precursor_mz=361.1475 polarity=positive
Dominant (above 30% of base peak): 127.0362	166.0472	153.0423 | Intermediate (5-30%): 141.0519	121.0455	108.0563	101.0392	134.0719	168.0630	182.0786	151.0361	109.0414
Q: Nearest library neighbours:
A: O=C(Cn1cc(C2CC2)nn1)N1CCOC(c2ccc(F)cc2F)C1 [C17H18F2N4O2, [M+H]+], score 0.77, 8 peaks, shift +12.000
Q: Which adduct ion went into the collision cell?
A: [M+H]+
Q: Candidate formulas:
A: C18H18F2N4O2 (+1.2 ppm), C20H24O4S (+1.9 ppm), C10H22F2N6O4S (+3.0 ppm), C10H25FN6O3S2 (-3.2 ppm), C20H21FO5 (+8.1 ppm); 87 CHNOPSFCl formulas within 10 ppm
Q: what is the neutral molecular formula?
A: C18H18F2N4O2
Q: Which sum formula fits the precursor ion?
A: C18H19F2N4O2+
Q: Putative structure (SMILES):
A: Cn1cc(-c2cc(CN3CCOC(c4ccc(F)cc4F)C3)on2)cn1
Q: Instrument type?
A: Bruker timsTOF Pro 2
Q: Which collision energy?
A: 60 eV
Q: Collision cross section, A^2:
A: 190.8
